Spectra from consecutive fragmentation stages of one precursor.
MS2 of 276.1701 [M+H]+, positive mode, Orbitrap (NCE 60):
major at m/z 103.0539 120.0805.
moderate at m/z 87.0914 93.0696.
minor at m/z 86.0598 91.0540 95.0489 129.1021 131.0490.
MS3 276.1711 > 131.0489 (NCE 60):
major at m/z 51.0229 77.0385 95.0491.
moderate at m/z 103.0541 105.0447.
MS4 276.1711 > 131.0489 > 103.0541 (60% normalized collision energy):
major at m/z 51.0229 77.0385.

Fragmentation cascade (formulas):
C15H22N3O2+ -(C6H15N3O)-> C9H7O+ -(CO)-> C8H7+
{"formula": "C15H21N3O2", "smiles": "CC(=O)N1CCN(C(=O)C(N)Cc2ccccc2)CC1"}
